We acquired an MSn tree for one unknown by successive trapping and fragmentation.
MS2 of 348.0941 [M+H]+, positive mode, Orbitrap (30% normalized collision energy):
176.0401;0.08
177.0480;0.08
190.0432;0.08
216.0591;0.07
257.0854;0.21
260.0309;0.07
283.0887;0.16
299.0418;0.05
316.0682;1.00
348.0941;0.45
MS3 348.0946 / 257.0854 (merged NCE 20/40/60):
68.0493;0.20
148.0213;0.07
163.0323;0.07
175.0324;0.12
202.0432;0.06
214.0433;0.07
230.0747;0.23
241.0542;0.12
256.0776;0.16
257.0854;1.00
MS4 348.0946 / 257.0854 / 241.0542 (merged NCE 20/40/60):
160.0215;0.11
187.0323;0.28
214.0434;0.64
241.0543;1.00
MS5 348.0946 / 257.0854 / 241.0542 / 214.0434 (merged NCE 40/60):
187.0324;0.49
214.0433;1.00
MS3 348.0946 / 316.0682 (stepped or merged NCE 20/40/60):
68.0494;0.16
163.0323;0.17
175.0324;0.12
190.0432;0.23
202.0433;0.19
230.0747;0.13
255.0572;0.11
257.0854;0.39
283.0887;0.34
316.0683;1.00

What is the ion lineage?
C15H18N5OS2+, minus CH4O gives C14H14N5S2+
{"formula": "C15H17N5OS2", "smiles": "COCc1nsc(N2CCN(c3nc4ccccc4s3)CC2)n1"}
